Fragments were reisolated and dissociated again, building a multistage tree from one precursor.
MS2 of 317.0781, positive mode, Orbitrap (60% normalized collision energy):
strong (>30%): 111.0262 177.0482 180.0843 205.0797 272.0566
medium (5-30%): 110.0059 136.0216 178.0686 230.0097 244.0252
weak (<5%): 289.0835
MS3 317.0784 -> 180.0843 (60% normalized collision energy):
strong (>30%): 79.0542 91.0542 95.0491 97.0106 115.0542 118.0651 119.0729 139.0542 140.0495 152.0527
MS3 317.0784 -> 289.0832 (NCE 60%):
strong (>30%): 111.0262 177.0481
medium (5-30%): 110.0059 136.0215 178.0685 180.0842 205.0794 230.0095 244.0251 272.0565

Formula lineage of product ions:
C16H17N2OS2+ -(C6H3NOS)-> C10H14NS+
C16H17N2OS2+ -(CO)-> C15H17N2S2+
adduct: [M+H]+
formula: C16H16N2OS2
smiles: CC1N=C(c2cccs2)c2c(sc3c2CCCC3)NC1=O
name: 12-methyl-14-(thiophen-2-yl)-8-thia-10,13-diazatricyclo[7.5.0.0,2,7]tetradeca-1(9),2(7),13-trien-11-one
